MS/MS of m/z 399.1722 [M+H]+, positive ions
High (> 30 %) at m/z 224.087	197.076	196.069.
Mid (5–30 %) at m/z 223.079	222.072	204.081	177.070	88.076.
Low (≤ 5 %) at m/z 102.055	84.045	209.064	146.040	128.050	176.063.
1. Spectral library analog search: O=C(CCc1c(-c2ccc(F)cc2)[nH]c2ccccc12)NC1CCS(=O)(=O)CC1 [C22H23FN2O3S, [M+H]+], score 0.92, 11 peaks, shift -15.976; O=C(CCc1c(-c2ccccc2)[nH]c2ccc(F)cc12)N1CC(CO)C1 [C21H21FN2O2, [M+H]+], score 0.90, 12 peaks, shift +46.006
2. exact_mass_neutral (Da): 398.1642
3. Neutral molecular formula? C22H23FN2O4
4. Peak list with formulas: 224.087 C15H11FN+; 222.072 C15H9FN+; 177.070 C14H9+; 102.055 C4H8NO2+; 88.076 C4H10NO+
5. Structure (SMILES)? COCC(C)(NC(=O)CCc1c(-c2ccc(F)cc2)[nH]c2ccccc12)C(=O)O
6. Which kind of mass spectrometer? Bruker timsTOF Pro 2
7. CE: 60 eV
8. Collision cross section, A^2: 186.6
